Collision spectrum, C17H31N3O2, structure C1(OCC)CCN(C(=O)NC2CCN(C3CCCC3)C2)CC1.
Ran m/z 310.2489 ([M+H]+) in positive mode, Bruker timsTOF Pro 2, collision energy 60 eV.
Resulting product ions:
major (> 30 %): m/z 70.065, 84.081, 85.040, 113.071
moderate (5–30 %): m/z 68.050, 69.070, 82.066, 85.076, 100.040, 125.071, 128.071, 181.134
Collision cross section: 181.4
